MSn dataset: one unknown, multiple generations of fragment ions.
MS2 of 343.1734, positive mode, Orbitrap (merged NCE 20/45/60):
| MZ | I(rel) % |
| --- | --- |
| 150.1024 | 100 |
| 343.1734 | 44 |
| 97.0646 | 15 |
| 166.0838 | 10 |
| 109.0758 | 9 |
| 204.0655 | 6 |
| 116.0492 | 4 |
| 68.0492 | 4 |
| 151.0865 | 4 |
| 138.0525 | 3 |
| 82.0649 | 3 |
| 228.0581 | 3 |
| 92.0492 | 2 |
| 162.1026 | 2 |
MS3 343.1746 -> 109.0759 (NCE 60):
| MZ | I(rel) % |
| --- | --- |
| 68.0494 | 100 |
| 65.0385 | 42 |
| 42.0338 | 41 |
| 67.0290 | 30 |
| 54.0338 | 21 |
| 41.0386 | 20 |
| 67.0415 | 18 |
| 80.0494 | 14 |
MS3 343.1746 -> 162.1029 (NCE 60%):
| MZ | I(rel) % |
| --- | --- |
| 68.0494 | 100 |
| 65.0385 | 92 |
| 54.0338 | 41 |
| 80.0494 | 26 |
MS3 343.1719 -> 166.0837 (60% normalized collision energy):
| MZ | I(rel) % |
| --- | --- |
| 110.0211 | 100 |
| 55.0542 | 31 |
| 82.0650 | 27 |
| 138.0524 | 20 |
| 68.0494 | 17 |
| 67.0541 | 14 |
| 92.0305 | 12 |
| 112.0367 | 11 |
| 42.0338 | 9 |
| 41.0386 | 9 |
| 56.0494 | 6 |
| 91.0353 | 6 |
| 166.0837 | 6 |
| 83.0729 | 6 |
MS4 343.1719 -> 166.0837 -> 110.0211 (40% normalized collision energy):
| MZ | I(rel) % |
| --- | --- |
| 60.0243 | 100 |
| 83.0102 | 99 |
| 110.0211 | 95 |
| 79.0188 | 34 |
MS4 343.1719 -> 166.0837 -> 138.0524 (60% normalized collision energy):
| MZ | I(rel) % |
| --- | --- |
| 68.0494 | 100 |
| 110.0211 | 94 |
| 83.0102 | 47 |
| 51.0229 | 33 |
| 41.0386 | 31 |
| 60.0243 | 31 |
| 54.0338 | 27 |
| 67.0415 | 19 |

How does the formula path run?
C16H22F3N4O+ -(C10H13F3N2O)-> C6H9N2+
C16H22F3N4O+ -(C7H10F3NO)-> C9H12N3+
C16H22F3N4O+ -(C9H11N3O)-> C7H11F3N+ -(C4H8)-> C3H3F3N+
C16H22F3N4O+ -(C9H11N3O)-> C7H11F3N+ -(C2H4)-> C5H7F3N+
Question: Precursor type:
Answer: [M+H]+
Question: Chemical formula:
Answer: C16H21F3N4O
Question: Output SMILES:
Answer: Cc1nc(NC(=O)C2CCCN(CC(F)(F)F)C2)cc(C2CC2)n1
